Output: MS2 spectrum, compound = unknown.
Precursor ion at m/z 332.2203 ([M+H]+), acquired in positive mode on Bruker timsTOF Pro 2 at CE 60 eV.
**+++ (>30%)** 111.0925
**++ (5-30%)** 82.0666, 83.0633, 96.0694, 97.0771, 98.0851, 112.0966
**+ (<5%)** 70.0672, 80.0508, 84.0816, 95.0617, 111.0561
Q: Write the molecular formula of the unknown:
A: C16H25N7O
Q: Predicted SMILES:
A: CCn1c(C)nnc1CN1CCN(C)C(c2nc(C3CC3)no2)C1
